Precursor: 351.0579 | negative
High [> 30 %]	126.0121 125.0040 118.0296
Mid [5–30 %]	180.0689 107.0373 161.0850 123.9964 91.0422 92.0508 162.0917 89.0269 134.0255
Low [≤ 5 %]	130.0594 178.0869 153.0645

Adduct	[M-H]-
Candidate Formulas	C16H14ClF5O (-0.4 ppm), C16H17ClN2O3S (+1.0 ppm), C9H16F3N2O7P (+1.3 ppm), C13H15ClF2N2O5 (+4.0 ppm), C20H8F4N2 (+8.0 ppm); 139 CHNOPSFCl formulas within 10 ppm
Formula	C16H17ClN2O3S
Smiles	CCCC(=O)Nc1ccc(S(=O)(=O)Nc2ccc(Cl)cc2)cc1
Instrument	Bruker timsTOF Pro 2
Collision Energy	60 eV
Ccs	183.8
